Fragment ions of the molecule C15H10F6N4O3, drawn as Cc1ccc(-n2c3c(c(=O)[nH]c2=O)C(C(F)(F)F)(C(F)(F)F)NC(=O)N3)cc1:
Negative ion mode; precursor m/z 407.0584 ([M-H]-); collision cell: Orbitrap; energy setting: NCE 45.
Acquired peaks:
+, <5%: [152.017,294.048]
++, 5-30%: [41.998 [CNO-],65.998,68.995,160.995,230.998]
+++, >30%: [187.992,337.053 [C12H7F6N4O-]]
